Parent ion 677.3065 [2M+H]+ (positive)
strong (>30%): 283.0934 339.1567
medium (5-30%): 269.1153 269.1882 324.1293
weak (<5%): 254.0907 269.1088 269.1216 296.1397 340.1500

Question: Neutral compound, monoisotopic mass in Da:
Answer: 338.1491
Question: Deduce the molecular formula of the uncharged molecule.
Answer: C17H18N6O2
Question: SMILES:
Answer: CN1C(=O)C(C)(C)COc2ccc(Nc3ncnc4[nH]ncc34)cc21
Question: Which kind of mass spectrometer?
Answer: Bruker timsTOF Pro 2
Question: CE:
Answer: 60 eV
Question: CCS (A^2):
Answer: 242.3
